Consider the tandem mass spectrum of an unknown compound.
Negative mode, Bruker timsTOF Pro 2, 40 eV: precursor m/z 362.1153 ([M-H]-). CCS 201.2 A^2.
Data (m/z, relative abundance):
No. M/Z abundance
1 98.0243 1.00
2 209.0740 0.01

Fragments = 98.0243 C4H4NO2-
Formula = C20H17N3O4
Smiles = o1c(-c2ccc(NC(=O)CCN3C(=O)CCC3=O)cc2)nc2ccccc12
Name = N-[4-(1,3-benzoxazol-2-yl)phenyl]-3-(2,5-dioxopyrrolidin-1-yl)propanamide
